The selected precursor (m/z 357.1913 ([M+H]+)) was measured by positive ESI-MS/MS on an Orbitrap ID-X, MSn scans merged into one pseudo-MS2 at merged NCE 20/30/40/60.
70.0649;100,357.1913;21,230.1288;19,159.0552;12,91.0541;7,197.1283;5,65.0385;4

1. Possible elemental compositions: C16H28ClF3N2O (-0.6 ppm), C19H32O2S2 (-1.0 ppm), C14H24F4N4O2 (+1.4 ppm), C19H24N4O3 (-2.3 ppm), C18H32Cl2F2 (-2.5 ppm); 26 CHNOPSFCl formulas within 5 ppm
2. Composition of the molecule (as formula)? C19H24N4O3
3. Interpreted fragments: 230.1288 C13H16N3O+; 197.1283 C10H17N2O2+; 159.0552 C9H7N2O+; 91.0541 C7H7+; 70.0649 C4H8N+; 65.0385 C5H5+
4. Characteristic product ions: 70.0649 = pyrrolinium (proline/pyrrolidine immonium)
5. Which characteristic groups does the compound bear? urea; benzene ring; pyrrolidine
6. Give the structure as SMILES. Cc1cccc(-c2noc(C3CCCN3C(=O)NCC3CCCO3)n2)c1
7. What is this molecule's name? 2-[3-(3-METHYLPHENYL)-1,2,4-OXADIAZOL-5-YL]-N-[(OXOLAN-2-YL)METHYL]PYRROLIDINE-1-CARBOXAMIDE
